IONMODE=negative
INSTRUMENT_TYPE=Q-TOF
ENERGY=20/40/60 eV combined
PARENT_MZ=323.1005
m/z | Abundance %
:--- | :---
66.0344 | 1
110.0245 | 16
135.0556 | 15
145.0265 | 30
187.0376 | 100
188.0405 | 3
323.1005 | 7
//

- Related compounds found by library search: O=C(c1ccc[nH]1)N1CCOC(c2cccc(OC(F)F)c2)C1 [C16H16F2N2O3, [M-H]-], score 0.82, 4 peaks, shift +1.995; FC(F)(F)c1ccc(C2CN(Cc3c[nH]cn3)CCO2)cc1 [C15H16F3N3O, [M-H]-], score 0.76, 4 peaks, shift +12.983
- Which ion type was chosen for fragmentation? [M-H]-
- What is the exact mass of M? 324.1086
- Which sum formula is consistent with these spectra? C16H15F3N2O2
- From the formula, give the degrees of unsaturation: 9
- Structural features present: amide; benzene ring; morpholine; trifluoromethyl
- Candidate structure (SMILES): O=C(c1ccc[nH]1)N1CCOC(c2ccc(C(F)(F)F)cc2)C1
- Name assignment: 4-(1H-pyrrole-2-carbonyl)-2-[4-(trifluoromethyl)phenyl]morpholine
